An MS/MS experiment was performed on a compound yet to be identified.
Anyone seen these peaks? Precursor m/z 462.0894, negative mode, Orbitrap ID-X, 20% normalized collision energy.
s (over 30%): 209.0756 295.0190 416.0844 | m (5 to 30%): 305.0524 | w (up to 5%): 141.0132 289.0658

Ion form [M+HCOO]-; neutral M computed as 462.0894 - 44.9982 = 417.0912.
Formula: C20H20ClN3O3S, -0.5 ppm, RDBE 12 (one of 116 candidates at 5 ppm).
Going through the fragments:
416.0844 C20H19ClN3O3S-, loss of formic acid from the adduct (CH2O2)
209.0756 C10H13N2OS-, loss of C11H8ClNO4
Substructures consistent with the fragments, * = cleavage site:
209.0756 *N(Cc1ccc(OC)cc1)C(=S)NC
Structure: O(C)c1ccc(CN(C(=S)NC)C2CC(=O)N(c3ccc(Cl)cc3)C2=O)cc1 (C20H20ClN3O3S).
